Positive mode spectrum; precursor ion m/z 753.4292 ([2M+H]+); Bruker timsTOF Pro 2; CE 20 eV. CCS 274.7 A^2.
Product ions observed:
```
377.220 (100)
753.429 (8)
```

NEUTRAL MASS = 376.2111
FORMULA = C19H28N4O4
